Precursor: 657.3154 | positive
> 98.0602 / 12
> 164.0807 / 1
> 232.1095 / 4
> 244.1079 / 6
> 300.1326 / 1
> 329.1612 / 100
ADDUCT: [2M+H]+
FORMULA: C17H20N4O3
SMILES: O=C(Nc1ccc(OCc2noc(C3CC3)n2)cc1)C1CCNC1
INSTRUMENT: Bruker timsTOF Pro 2
COLLISION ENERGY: 40 eV
CCS: 264.0
